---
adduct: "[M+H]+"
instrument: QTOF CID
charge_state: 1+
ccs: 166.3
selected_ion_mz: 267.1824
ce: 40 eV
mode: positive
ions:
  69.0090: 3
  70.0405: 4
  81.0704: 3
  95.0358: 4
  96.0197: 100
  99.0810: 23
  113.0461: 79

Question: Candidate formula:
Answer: C13H22N4O2
Question: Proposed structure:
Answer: CC1(NC(=O)c2ncn(C(C)(C)C)n2)CCCOC1
